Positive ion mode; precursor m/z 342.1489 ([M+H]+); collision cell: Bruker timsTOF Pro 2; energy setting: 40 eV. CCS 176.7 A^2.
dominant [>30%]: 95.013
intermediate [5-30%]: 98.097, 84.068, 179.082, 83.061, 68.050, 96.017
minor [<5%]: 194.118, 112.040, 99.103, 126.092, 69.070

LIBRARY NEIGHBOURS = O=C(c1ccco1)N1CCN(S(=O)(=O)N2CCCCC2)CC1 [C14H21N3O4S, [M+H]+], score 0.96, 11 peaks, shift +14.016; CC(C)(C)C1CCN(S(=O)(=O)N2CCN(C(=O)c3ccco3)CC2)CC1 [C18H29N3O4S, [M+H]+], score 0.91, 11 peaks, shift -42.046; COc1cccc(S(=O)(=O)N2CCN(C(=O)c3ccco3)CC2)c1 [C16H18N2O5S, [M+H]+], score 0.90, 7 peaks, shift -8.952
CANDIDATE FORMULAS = C12H24FN3O5S (-1.3 ppm), C15H23N3O4S (+2.0 ppm), C12H27N3O4S2 (-7.8 ppm), C15H20FN3O5 (+8.6 ppm), C11H19N9O2S (+9.9 ppm); 54 CHNOPSFCl formulas within 10 ppm
FORMULA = C15H23N3O4S
RDBE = 6
GROUPS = amide; sulfonamide; piperidine; piperazine; furan
SMILES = CC1CCN(S(=O)(=O)N2CCN(C(=O)c3ccco3)CC2)CC1
